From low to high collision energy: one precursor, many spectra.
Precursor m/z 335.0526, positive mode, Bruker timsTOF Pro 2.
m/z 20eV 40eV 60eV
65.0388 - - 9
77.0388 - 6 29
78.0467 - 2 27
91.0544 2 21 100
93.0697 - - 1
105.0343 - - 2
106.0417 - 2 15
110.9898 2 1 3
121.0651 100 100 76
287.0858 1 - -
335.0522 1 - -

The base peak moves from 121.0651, C8H9O+, at the lowest energy to 91.0544, C7H7+, at the highest.
Question: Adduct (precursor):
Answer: [M+H]+
Question: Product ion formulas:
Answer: 121.0651 C8H9O+; 106.0417 C7H6O+; 91.0544 C7H7+; 78.0467 C6H6+; 77.0388 C6H5+
Question: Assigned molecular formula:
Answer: C15H14N2O3S2
Question: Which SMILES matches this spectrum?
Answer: COc1cccc(CS(=O)Cc2noc(-c3ccsc3)n2)c1
